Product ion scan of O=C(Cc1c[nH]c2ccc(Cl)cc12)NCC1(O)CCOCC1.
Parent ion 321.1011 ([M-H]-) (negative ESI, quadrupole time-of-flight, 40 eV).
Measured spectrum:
72.0448 = 0.02 "C3H6NO-" | 150.0116 = 0.10 "C8H5ClN-" | 162.0110 = 0.47 "C9H5ClN-" | 164.0272 = 1.00 "C9H7ClN-" | 177.0223 = 0.08 "C9H6ClN2-" | 190.0075 = 0.03 "C10H5ClNO-" | 221.0500 = 0.24 "C11H10ClN2O-" | 263.0539 = 0.10 | 321.1016 = 0.31 "C16H18ClN2O3-"
CCS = 195.2
